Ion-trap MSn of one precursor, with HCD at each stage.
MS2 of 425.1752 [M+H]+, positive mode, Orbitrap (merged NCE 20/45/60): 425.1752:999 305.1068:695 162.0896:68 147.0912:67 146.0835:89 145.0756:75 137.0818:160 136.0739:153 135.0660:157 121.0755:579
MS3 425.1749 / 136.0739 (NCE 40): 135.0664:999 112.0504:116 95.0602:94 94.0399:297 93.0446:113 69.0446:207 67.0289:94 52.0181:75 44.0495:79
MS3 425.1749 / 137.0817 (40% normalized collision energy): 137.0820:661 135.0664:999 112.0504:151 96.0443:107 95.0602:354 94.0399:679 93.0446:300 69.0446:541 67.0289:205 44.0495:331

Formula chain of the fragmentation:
C21H25N6O2S+, minus C15H17N2O2S gives C6H8N4+
C21H25N6O2S+, minus C15H16N2O2S gives C6H9N4+
FORMULA	C21H24N6O2S
SMILES	CCc1ccc(S(=O)(=O)c2cnc(N3CCN(c4ccccn4)CC3)nc2N)cc1
NAME	5-(4-ETHYLBENZENESULFONYL)-2-[4-(PYRIDIN-2-YL)PIPERAZIN-1-YL]PYRIMIDIN-4-AMINE
